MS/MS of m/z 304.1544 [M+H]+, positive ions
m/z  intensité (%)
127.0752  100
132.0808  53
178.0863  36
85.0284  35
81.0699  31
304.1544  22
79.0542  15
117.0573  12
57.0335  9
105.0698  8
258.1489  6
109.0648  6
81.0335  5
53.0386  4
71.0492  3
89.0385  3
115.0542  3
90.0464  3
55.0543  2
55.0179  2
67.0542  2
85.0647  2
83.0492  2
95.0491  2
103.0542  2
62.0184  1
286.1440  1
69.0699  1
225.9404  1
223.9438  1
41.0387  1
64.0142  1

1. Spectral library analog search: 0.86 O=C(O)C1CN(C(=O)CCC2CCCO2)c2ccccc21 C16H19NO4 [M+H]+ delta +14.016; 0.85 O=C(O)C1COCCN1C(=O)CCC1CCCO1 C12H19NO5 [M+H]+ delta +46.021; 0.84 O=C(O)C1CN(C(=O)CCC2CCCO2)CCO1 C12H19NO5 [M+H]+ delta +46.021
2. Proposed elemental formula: C17H21NO4
3. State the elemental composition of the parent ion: C17H22NO4+
4. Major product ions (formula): 178.0863 C10H12NO2+, 132.0808 C9H10N+, 127.0752 C7H11O2+
5. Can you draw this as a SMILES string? c1ccc2c(c1)CCN(C(=O)CCC1CCCO1)C2C(=O)O
6. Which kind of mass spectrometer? Orbitrap ID-X, MSn scans merged into one pseudo-MS2
7. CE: NCE 20/30/40/60 merged
